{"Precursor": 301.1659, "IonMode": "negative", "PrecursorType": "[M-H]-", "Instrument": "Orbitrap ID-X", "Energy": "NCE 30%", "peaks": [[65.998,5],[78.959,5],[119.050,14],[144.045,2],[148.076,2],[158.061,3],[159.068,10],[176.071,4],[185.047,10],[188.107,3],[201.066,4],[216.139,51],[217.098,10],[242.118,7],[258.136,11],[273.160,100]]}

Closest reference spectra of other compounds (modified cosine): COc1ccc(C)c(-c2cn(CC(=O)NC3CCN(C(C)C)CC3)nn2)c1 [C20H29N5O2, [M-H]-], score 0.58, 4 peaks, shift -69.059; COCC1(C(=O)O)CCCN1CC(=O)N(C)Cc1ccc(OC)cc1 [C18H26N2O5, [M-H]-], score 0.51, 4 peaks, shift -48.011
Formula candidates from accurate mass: C15H26O6 (+0.8 ppm), C13H26ClF3N2 (-1.6 ppm), C16H30OS2 (-2.1 ppm), C16H22N4O2 (-3.6 ppm); 9 CHNOPSFCl formulas within 5 ppm
Proposed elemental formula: C16H22N4O2
Give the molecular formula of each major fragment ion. 176.071 C10H10NO2-; 158.061 C10H8NO-; 119.050 C8H7O-
Suggested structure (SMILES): CC(c1cccc(O)c1)N(C)C(=O)c1cn(C(C)(C)C)nn1
